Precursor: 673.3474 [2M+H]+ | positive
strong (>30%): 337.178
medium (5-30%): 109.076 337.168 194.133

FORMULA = C18H20N6O
PRECURSOR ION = C36H41N12O2+
FRAGMENTS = 337.178 C18H21N6O+, 109.076 C6H9N2+
SMILES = Cc1n[nH]c(C)c1C1COCCN1Cc1cnc2ccc(C#N)cn12
INSTRUMENT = Bruker timsTOF Pro 2
COLLISION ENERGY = 20/40/60 eV combined
CCS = 254.9
